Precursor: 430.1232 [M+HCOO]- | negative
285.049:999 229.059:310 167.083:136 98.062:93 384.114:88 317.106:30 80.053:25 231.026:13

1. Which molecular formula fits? C17H18F3N3O4
2. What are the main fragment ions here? 384.114 C17H17F3N3O4-, 285.049 C12H8F3N2O3-, 229.059 C10H8F3N2O-, 167.083 C8H11N2O2-, 98.062 C5H8NO-
3. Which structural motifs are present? lactam, urea, benzene ring, morpholine, pyrrolidine, trifluoromethyl
4. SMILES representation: c1c(OC(F)(F)F)cccc1N1CCC(NC(=O)N2CC3CC2CO3)C1=O
5. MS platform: Bruker timsTOF Pro 2
6. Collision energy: 40 eV
7. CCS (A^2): 199.3
